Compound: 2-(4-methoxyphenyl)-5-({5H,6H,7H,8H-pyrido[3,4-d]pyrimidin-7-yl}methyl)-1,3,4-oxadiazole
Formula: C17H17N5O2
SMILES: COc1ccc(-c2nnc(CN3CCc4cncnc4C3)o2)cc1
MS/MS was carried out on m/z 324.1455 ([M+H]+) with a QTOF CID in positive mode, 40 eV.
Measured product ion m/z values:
119.060:5 120.056:2 120.069:3 121.076:3 134.072:5 135.044:4 135.080:19 148.087:100
